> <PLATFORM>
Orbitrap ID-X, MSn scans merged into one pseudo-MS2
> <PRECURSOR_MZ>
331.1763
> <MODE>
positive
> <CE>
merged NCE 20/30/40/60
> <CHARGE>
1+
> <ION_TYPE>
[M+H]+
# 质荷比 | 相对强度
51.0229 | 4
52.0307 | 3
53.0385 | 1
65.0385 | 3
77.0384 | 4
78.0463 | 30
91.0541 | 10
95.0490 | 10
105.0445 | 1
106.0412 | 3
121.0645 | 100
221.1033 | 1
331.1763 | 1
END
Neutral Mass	330.1692
Formula	C17H22N4O3
Precursor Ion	C17H23N4O3+
Groups	methoxy, urea, benzene ring, morpholine, pyrazole
Smiles	COc1ccc(Cn2ccc(NC(=O)N3CCOC(C)C3)n2)cc1
Name	N-{1-[(4-methoxyphenyl)methyl]-1H-pyrazol-3-yl}-2-methylmorpholine-4-carboxamide
